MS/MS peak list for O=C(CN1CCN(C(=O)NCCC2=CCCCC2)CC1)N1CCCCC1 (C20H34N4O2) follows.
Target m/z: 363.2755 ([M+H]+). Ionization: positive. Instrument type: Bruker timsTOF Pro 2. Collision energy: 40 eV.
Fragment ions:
mz: 70.066, int: 3.4 C4H8N+
mz: 86.098, int: 2.2 C5H12N+
mz: 99.092, int: 100.0 C5H11N2+
mz: 101.108, int: 2.7 C5H13N2+
mz: 125.071, int: 8.0 C6H9N2O+
mz: 127.087, int: 3.4 C6H11N2O+
mz: 212.176, int: 25.6 C11H22N3O+
mz: 238.156, int: 3.9 C12H20N3O2+
mz: 250.192, int: 4.3 C14H24N3O+
